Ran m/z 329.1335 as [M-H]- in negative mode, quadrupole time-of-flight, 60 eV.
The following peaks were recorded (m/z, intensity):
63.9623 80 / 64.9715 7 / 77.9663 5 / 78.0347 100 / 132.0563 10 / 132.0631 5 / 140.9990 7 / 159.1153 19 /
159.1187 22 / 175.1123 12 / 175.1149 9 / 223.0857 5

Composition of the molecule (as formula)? C18H22N2O2S. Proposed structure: O=S(=O)(NCc1ccncc1)c1ccc(C2CCCCC2)cc1.
